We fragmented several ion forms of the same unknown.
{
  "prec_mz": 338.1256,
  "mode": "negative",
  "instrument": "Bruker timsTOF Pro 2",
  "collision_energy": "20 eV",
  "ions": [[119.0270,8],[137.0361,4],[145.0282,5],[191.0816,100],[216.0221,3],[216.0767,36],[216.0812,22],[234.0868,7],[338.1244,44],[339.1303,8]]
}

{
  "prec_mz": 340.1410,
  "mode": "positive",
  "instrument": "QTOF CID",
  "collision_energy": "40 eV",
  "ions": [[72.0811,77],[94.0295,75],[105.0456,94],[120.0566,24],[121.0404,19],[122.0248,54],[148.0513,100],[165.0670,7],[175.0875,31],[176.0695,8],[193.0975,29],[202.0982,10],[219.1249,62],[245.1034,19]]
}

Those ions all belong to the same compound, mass 339.1329 from 338.1256 as [M-H]-; 339.1337 from 340.1410 as [M+H]+.
Q: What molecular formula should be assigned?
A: C17H17N5O3
Q: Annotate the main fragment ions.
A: from the [M-H]- precursor, 216.0767 C11H10N3O2-; 191.0816 C10H11N2O2-; 137.0361 C6H5N2O2-; 119.0270 C6H3N2O-
Q: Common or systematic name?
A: 3-hydroxy-N-{2-methyl-1-[3-(pyridin-3-yl)-1,2,4-oxadiazol-5-yl]propyl}pyridine-2-carboxamide
Q: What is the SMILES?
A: CC(C)C(NC(=O)c1ncccc1O)c1nc(-c2cccnc2)no1
